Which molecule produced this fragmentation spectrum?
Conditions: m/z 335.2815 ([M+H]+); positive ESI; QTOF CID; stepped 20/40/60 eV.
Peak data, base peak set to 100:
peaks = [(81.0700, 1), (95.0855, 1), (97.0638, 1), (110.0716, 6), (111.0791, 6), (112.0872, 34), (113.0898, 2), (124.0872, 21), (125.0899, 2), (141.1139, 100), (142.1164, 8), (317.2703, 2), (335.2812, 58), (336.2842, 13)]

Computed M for [M+H]+: 335.2815 - 1.0073 = 334.2742
Neutral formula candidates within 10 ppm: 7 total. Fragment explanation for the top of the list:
C17H39N2O2P -2.1 ppm, 82%
C19H34N4O +2.9 ppm, 87%
C12H31FN10 +7.5 ppm, 76%
Given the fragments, C19H34N4O is the most plausible formula (+2.9 ppm; RDBE 5).
The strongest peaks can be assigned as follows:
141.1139 C6H13N4+, loss of C13H22O
124.0872 C6H10N3+, loss of C13H25NO
112.0872 C5H10N3+, loss of C14H25NO
111.0791 C7H11O+, loss of C12H24N4
110.0716 C5H8N3+, loss of C14H27NO
Q: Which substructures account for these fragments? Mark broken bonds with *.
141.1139 *NCC(C)c1nncn1C
124.0872 *CC(C)c1nncn1C
112.0872 *C(C)c1nncn1C
110.0716 *C(C)c1nncn1C
Result: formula C19H34N4O, SMILES CCC(C)(C)C1CCC(CC(=O)NCC(C)c2nncn2C)CC1
